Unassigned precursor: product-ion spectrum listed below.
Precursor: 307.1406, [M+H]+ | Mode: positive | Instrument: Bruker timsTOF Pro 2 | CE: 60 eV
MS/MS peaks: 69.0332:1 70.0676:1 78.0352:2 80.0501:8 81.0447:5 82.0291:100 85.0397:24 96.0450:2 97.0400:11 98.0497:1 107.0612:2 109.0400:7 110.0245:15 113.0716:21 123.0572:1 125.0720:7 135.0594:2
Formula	C14H18N4O4
Smiles	CCn1cc(OC2COCC2NC(=O)c2conc2C)cn1
